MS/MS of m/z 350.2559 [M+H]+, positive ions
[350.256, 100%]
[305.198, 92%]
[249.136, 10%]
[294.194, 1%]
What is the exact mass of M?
349.2478
Anyone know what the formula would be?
C18H31N5O2
DBE:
6
Give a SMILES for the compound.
CN(C)CC1COC2(CCCC2)CN1C(=O)c1ncn(C(C)(C)C)n1
Instrument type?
Bruker timsTOF Pro 2
Energy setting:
20 eV
CCS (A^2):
190.8
